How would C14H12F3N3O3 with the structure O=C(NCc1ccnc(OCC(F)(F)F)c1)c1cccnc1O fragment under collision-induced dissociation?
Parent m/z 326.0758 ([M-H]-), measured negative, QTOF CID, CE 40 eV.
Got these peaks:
94.0303/100 225.0547/74 176.0329/45 93.0225/35 326.0770/29 121.0169/17 224.0473/16 122.0247/15 121.0412/13 268.0536/12 308.0666/12 243.0650/10
CCS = 176.5
